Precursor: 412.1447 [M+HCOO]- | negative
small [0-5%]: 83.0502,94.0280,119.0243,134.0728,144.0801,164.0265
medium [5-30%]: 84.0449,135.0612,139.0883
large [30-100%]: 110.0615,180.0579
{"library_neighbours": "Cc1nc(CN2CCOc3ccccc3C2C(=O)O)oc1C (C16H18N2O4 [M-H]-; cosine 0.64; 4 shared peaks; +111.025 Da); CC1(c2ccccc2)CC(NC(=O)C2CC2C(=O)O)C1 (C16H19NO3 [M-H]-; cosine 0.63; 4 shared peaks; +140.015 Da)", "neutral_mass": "367.1463", "formula": "C18H23ClFN3O2", "groups": "amide; urea; benzene ring; aryl fluoride; aryl chloride", "smiles": "CC(C)(CNC(=O)N1CC(NC(=O)C2CC2)C1)c1cccc(Cl)c1F", "instrument": "Bruker timsTOF Pro 2", "collision_energy": "60 eV", "ccs": "199.7"}
